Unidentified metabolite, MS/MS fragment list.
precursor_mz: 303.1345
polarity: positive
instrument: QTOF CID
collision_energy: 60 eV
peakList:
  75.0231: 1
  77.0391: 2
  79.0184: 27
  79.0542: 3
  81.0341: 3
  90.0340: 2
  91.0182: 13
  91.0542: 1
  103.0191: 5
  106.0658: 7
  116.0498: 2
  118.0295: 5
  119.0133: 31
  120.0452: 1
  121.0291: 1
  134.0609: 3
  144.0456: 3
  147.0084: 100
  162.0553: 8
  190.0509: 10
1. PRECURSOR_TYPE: [M+H]+
2. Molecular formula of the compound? C16H18N2O4
3. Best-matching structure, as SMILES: O=C1NCCOc2ccc(C(=O)N3CCC4(O)CC4C3)cc21
